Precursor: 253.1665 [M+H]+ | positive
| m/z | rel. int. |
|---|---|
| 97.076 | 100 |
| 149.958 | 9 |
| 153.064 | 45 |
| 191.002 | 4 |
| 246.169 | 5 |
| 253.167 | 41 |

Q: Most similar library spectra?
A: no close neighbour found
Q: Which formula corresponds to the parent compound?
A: C12H20N4O2
Q: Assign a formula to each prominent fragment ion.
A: 153.064 C7H9N2O2+; 97.076 C5H9N2+
Q: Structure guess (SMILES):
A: Cc1noc(CCCC(=O)N2CCNCC2C)n1
Q: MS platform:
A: Bruker timsTOF Pro 2
Q: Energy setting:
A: 20/40/60 eV combined
Q: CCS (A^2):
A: 177.4
